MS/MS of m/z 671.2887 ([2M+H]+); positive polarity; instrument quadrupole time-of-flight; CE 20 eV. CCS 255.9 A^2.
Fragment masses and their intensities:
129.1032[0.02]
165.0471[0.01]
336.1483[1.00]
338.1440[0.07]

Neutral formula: C17H22ClN3O2
Propose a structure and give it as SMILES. CCN1CCN(C(=O)NC2CC(c3ccc(Cl)cc3)C2)CC1=O
